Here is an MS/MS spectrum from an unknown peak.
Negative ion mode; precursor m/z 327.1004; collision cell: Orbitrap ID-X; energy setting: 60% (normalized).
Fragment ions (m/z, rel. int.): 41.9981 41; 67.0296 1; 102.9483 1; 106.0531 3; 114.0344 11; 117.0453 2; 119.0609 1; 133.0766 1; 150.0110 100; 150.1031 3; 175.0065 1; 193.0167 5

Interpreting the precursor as [M-H]- gives M = 327.1004 + 1.0073, i.e. 328.1077 Da.
Accurate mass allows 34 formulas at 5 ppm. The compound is C17H17ClN4O (-4.3 ppm, 11 rings plus double bonds).
Observed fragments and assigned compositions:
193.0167 C9H6ClN2O-, loss of C8H10N2
150.0110 C8H5ClN-, loss of C9H11N3O
114.0344 C8H4N-, loss of C9H12ClN3O
41.9981 CNO-, loss of C16H16ClN3; cyanate
Annotation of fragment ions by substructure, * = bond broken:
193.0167 *N(*)C(=O)c1cc2cc(Cl)ccc2[nH]1
150.0110 *c1cc2cc(Cl)ccc2[nH]1
114.0344 *c1ccc2[nH]c(*)cc2c1
So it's O=C(c1cc2cc(Cl)ccc2[nH]1)N1CCCCC1c1ncc[nH]1, which fits C17H17ClN4O.
